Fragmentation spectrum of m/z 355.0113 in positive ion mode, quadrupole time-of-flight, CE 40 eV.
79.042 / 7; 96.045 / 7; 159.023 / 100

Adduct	[M+H]+
Formula	C14H15BrN2O2S
Precursor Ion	C14H16BrN2O2S+
Fragments	159.023 C5H7N2O2S+, 79.042 C5H5N+
Smiles	CC(C)(NS(=O)(=O)c1cccnc1)c1ccc(Br)cc1
